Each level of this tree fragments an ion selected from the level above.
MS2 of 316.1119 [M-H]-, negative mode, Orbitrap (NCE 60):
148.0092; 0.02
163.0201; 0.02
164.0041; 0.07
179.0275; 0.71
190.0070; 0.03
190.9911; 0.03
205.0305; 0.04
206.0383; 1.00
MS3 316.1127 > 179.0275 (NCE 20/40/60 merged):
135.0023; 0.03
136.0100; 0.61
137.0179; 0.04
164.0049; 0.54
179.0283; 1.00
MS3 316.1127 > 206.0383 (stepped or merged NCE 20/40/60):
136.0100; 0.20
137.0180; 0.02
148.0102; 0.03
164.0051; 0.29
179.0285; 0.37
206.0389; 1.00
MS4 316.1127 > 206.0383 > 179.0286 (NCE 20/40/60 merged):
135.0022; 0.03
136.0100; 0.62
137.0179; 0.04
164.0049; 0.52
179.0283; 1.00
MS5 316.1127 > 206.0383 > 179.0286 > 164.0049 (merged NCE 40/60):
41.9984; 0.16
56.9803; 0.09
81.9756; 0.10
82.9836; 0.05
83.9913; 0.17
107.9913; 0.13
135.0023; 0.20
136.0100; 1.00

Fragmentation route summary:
C16H18N3O2S- -(C8H11NO)-> C8H7N2OS-
C16H18N3O2S- -(C7H10O)-> C9H8N3OS- -(CHN)-> C8H7N2OS- -(CH3)-> C7H4N2OS-
Elemental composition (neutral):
C16H19N3O2S
Suggested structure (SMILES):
CC(=O)Nc1ccc2nc(NC(=O)C3CCCCC3)sc2c1
